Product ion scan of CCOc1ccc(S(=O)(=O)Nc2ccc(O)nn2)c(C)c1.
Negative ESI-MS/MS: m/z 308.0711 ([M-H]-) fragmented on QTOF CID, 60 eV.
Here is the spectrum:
79.0068   0.15 (C4HNO-); 106.0430   1.00; 107.0503   0.63 (C7H7O-); 108.0232   0.06; 110.0357   0.09 (C4H4N3O-);
118.0286   0.09; 121.0288   0.29; 122.0356   0.15; 123.9981   0.19; 132.0449   0.09;
135.0563   0.98; 143.0495   0.07; 151.9932   0.26; 158.0614   0.07; 171.0127   0.07 (C7H7O3S-);
171.0558   0.06
